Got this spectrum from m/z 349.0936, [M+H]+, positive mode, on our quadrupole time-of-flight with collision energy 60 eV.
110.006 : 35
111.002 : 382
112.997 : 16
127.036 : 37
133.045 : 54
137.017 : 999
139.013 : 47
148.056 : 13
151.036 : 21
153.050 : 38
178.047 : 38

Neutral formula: C16H14F2N4OS
What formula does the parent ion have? C16H15F2N4OS+
Fragment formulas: 178.047 C10H6F2N+, 153.050 C9H7F2+, 133.045 C9H6F+, 127.036 C7H5F2+
Give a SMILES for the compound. O=C(NCc1cn2ccsc2n1)N1CCc2c(F)ccc(F)c2C1
